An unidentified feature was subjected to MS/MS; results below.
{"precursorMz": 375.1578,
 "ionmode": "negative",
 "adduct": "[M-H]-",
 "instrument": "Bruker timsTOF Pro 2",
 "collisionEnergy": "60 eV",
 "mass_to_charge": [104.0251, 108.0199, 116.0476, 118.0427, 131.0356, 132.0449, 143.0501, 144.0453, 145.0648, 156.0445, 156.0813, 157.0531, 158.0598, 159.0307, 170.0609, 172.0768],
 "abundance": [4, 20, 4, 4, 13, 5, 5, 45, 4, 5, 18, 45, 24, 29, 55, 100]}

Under [M-H]-, neutral M equals 375.1578 + 1.0073 = 376.1651 Da.
96 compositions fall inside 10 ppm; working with C20H20N6O2 (+0.8 ppm; RDBE 14).
Main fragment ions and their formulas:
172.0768 C11H10NO-, loss of C9H9N5O
170.0609 C11H8NO-, loss of C9H11N5O
158.0598 C10H8NO-, loss of C10H11N5O
157.0531 C8H5N4-, loss of C12H14N2O2
144.0453 C9H6NO-, loss of C11H13N5O
Explained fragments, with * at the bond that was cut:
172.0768 *Oc1ccc2c(c1)C1(CC1)CN(*)C2
170.0609 *Oc1ccc2c(c1)C1(CC1)CN(*)C2
Assigned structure COc1ccc2c(c1)C1(CC1)CN(C(=O)Nc1cnn(-c3ncccn3)c1)C2; molecular formula C20H20N6O2.
